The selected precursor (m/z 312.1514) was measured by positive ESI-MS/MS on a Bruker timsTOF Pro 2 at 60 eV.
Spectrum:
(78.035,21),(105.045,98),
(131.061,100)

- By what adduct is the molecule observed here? [M+H]+
- Neutral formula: C18H18FN3O
- Precursor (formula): C18H19FN3O+
- double_bond_equivalents: 11
- SMILES: OC1CC(c2ccc(F)cc2)N(Cc2cn3ccccc3n2)C1
